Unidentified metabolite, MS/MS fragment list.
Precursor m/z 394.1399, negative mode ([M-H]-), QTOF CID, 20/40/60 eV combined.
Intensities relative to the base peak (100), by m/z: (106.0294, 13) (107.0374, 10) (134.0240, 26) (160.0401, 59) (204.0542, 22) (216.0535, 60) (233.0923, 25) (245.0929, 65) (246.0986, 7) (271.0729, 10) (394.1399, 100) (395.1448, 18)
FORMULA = C21H21N3O5
SMILES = CN1C(=O)c2ccc(C(=O)N(CC)CC(=O)Nc3ccc(OC)cc3)cc2C1=O
